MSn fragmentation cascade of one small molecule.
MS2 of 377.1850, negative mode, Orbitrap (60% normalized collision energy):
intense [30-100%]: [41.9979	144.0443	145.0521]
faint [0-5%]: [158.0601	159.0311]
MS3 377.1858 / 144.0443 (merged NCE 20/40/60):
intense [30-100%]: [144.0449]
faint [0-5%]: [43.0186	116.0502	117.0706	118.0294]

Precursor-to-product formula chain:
C23H25N2O3-, minus C14H19NO2 gives C9H6NO-
adduct	[M-H]-
formula	C23H26N2O3
class	Organoheterocyclic compounds > Indoles and derivatives > Indoles
smiles	COc1ccc2[nH]cc(CCNC(=O)C3(c4ccccc4)CCOCC3)c2c1
